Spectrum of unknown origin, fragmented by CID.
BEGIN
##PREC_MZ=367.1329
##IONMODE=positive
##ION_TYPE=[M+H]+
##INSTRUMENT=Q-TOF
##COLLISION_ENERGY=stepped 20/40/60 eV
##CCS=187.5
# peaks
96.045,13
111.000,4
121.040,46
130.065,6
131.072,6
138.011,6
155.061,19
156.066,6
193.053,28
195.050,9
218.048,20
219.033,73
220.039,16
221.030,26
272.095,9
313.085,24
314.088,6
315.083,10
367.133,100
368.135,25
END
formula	C20H19ClN4O
smiles	Cc1cn(-c2ccccc2Cl)nc1C(=O)N(CC1CC1)c1cccnc1
